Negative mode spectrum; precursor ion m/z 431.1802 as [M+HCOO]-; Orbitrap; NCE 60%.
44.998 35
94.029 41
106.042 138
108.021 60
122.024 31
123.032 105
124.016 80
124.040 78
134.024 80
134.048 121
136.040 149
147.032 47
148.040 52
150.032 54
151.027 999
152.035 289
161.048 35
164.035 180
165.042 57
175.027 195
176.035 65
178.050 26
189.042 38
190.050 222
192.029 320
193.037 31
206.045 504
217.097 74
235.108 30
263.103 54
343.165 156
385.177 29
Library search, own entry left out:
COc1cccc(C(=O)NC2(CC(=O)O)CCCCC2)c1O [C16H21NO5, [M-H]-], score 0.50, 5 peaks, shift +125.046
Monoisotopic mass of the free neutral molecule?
386.1842
Formula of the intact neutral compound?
C21H26N2O5
Which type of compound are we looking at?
Benzoxazinones
Compound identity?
Olodaterol
In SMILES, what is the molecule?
COc1ccc(CC(C)(C)NCC(O)c2cc(O)cc3c2OCC(=O)N3)cc1
